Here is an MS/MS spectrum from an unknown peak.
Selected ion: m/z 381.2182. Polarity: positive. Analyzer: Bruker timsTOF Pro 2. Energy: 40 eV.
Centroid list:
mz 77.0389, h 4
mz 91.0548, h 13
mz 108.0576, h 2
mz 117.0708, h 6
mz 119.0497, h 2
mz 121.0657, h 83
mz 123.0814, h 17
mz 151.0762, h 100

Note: [M+H]+ assumed; M = 381.2182 - 1.0073 = 380.2109 Da.
Taking C23H28N2O3 from the 52 candidates at 10 ppm (+2.4 ppm error, RDBE 11).
Which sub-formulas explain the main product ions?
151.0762 C9H11O2+, loss of C14H18N2O
123.0814 C8H11O+, loss of C15H18N2O2
121.0657 C8H9O+, loss of C15H20N2O2
117.0708 C9H9+, loss of C14H20N2O3
91.0548 C7H7+, loss of C16H22N2O3; benzyl/tropylium
77.0389 C6H5+, loss of C17H24N2O3; phenyl
Q: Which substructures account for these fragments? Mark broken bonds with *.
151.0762 *Cc1cc(OC)ccc1OC
117.0708 *C1(c2ccccc2)CC1
77.0389 *c1ccccc1
Solution: 1-[(2,5-dimethoxyphenyl)methyl]-4-(1-phenylcyclopropanecarbonyl)piperazine (C23H28N2O3), SMILES c1(CN2CCN(C(=O)C3(c4ccccc4)CC3)CC2)cc(OC)ccc1OC.
